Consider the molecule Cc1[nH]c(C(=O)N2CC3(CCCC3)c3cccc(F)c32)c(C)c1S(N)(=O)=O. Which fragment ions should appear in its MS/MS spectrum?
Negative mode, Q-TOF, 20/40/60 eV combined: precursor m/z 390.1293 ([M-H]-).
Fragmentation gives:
77.9646;4 <NO2S->
78.9725;2 <HNO2S->
79.9803;5 <H2NO2S->
290.1418;2
370.1237;100 <C19H20N3O3S->
371.1159;21
CCS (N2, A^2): 205.5
